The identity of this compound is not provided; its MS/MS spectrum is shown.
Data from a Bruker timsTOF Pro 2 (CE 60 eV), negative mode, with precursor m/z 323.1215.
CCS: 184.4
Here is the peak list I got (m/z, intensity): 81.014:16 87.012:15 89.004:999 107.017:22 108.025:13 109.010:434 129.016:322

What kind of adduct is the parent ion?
[M-H]-
Looking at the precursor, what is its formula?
C16H17F2N2O3-
Exercise: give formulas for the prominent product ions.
129.016 C6H3F2O-; 109.010 C6H2FO-; 89.004 C6HO-
Based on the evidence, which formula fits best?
C16H18F2N2O3
Key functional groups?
amide; phenol; benzene ring; piperidine; aryl fluoride
Annotation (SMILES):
O=C(NC1CCN(C(=O)C2CC2)CC1)c1c(F)ccc(O)c1F
